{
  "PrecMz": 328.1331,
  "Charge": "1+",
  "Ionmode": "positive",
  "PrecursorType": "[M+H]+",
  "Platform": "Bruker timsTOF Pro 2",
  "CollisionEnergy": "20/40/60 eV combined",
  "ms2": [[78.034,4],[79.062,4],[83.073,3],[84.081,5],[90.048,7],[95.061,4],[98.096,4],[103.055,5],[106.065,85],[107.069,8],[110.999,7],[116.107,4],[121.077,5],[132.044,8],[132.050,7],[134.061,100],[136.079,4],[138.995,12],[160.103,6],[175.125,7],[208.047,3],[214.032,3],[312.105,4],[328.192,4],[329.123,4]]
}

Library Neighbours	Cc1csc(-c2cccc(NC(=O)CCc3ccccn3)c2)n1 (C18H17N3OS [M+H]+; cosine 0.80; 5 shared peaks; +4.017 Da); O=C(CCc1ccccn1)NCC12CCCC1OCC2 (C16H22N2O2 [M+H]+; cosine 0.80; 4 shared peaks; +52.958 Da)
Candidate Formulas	C14H21N3O4S (+1.7 ppm), C20H16F3N (+7.2 ppm), C9H19F2N7O2S (-9.4 ppm), C10H17N9O2S (+9.9 ppm); 50 CHNOPSFCl formulas within 10 ppm
Formula	C14H21N3O4S
Fragments	312.105 C13H18N3O4S+; 134.061 C8H8NO+; 132.044 C8H6NO+; 121.077 C7H9N2+; 106.065 C7H8N+; 103.055 C8H7+; 84.081 C5H10N+; 78.034 C5H4N+
Groups	amide, sulfonamide, benzene ring, morpholine
Smiles	CC1CN(S(=O)(=O)NCc2ccc(C(N)=O)cc2)CC(C)O1
Name	4-({[(2,6-dimethylmorpholin-4-yl)sulfonyl]amino}methyl)benzamide
